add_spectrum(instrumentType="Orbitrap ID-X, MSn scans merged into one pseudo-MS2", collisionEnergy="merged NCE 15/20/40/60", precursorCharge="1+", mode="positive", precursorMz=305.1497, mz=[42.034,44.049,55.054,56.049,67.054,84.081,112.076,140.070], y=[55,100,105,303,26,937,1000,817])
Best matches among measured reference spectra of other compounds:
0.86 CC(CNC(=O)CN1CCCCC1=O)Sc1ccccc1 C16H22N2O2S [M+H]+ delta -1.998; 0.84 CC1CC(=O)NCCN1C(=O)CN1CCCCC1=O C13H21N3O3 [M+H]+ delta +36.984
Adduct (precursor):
[M+H]+
What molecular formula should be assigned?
C16H20N2O4
Fragment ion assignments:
140.070 C7H10NO2+, 112.076 C6H10NO+, 84.081 C5H10N+
Hallmark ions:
84.081 = tetrahydropyridinium (piperidine type)
Annotation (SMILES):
CN(Cc1ccc(C(=O)O)cc1)C(=O)CN1CCCCC1=O
